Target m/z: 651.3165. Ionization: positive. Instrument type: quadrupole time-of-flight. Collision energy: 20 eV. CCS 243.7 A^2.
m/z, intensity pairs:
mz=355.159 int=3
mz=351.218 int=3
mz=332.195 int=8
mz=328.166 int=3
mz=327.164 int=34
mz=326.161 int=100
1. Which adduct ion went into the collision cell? [2M+H]+
2. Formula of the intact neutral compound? C17H19N5O2
3. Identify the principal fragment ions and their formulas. 326.161 C17H20N5O2+
4. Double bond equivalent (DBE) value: 11
